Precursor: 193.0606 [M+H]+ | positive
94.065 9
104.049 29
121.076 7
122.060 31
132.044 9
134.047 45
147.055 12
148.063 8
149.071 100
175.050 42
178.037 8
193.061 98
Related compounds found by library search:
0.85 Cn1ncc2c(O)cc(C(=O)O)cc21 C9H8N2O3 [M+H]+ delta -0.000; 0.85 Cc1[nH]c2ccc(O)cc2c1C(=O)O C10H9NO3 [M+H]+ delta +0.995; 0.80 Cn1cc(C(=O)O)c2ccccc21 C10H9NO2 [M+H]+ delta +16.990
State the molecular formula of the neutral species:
C9H8N2O3
Elemental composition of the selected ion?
C9H9N2O3+
Peak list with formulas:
178.037 C8H6N2O3+, 175.050 C9H7N2O2+, 149.071 C8H9N2O+, 148.063 C8H8N2O+, 147.055 C8H7N2O+, 134.047 C7H6N2O+, 132.044 C8H6NO+, 121.076 C7H9N2+
Neutral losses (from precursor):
CH3 (a methyl radical) to 178.037; H2O (water) to 175.050; CO2 (carbon dioxide) to 149.071; CH2O2 (formic acid (or H2O + CO)) to 147.055
Structural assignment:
Cn1ncc2cc(C(=O)O)cc(O)c21
Which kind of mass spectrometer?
Orbitrap ID-X
CE:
NCE 30
